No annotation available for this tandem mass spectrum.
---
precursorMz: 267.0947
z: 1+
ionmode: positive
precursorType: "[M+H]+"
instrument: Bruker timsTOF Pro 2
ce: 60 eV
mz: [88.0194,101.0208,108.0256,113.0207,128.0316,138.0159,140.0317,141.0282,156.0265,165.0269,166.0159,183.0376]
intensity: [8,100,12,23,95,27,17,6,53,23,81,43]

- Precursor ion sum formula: C13H13F2N2O2+
- Formula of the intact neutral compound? C13H12F2N2O2
- Groups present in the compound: alcohol; benzene ring; pyrimidine; aryl fluoride
- Report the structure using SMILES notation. O=c1c2cc(F)c(F)cc2ncn1CC1(O)CCC1
